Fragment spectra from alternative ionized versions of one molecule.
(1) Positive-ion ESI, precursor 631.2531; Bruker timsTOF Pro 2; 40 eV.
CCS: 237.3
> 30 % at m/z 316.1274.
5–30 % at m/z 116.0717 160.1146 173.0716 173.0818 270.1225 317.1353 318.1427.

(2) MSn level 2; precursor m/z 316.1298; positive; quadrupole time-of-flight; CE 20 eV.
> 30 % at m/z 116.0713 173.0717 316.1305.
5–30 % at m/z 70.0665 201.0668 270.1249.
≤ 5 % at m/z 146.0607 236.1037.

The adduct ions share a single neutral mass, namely 315.1229 from 631.2531 as [2M+H]+, 315.1225 from 316.1298 as [M+H]+.
Formula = C16H17N3O4
Fragments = from the [M+H]+ precursor, 270.1249 C15H16N3O2+; 201.0668 C11H9N2O2+; 173.0717 C10H9N2O+; 116.0713 C5H10NO2+; 70.0665 C4H8N+
Smiles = Cn1nc(CC(=O)N2CCCC2C(=O)O)c2ccccc2c1=O
